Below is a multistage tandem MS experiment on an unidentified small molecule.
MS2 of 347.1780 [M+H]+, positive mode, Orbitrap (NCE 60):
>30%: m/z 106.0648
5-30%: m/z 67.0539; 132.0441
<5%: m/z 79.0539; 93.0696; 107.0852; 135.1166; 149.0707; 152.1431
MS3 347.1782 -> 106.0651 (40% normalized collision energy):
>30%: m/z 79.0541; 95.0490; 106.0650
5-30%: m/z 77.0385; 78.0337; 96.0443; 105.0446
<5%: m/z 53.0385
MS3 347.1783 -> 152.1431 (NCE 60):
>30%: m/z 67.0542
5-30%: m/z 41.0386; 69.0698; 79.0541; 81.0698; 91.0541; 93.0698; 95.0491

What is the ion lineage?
C19H27N2O2S+ -(C12H19NO2S)-> C7H8N+
C19H27N2O2S+ -(C9H9NO2S)-> C10H18N+
Question: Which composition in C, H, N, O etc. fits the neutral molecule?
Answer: C19H26N2O2S
Question: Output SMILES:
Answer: C[S+]([O-])Cc1ccccc1NC(=O)NC1CC2CC1C1CCCC21
